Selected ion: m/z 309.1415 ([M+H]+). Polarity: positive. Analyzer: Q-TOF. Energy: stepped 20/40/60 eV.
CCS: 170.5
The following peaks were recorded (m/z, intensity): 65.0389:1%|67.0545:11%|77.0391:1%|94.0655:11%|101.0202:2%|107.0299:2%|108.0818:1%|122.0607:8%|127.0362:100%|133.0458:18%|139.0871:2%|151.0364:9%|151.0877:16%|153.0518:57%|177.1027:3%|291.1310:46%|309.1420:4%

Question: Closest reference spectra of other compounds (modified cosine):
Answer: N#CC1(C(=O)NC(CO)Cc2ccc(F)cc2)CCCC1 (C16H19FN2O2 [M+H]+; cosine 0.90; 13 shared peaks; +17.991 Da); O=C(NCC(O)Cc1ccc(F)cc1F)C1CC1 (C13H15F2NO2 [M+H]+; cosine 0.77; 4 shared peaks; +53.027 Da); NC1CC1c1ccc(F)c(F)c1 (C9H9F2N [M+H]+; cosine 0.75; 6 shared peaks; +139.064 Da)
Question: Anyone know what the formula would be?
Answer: C16H18F2N2O2
Question: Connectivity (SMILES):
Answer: N#CC1(C(=O)NCC(O)Cc2ccc(F)cc2F)CCCC1
Question: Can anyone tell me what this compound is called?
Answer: 1-cyano-N-[3-(2,4-difluorophenyl)-2-hydroxypropyl]cyclopentane-1-carboxamide
